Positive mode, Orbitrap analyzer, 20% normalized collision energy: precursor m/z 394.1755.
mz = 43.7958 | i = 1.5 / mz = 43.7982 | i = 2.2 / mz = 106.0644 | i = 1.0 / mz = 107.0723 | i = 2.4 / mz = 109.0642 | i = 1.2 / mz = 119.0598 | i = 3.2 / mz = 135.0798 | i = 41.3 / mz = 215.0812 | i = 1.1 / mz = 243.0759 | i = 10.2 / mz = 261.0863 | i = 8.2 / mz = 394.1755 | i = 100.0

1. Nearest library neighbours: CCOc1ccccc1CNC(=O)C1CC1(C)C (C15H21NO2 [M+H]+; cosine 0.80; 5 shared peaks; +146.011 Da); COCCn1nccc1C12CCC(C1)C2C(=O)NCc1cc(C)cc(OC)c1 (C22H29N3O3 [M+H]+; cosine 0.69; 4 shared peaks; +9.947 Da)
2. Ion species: [M+H]+
3. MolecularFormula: C22H23N3O4
4. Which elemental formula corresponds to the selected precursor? C22H24N3O4+
5. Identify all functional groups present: amide, methoxy, benzene ring
6. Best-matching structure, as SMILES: COc1ccccc1CCNC(=O)c1nn(-c2ccccc2C)c(=O)cc1OC
